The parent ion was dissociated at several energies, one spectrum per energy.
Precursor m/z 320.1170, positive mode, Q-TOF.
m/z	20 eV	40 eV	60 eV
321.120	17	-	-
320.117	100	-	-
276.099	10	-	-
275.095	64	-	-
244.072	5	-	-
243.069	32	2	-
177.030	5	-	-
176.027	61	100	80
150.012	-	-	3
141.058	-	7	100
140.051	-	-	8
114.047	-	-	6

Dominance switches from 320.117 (C16H19ClN3O2+) to 141.058 (C10H7N+) across the collision energy range.
1. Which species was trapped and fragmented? [M+H]+
2. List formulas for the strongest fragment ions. 275.095 C15H16ClN2O+, 243.069 C14H12ClN2+, 176.027 C10H7ClN+, 141.058 C10H7N+
3. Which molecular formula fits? C16H18ClN3O2
4. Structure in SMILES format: c12cccnc1c(CN1CC(OC)CC1C(N)=O)ccc2Cl
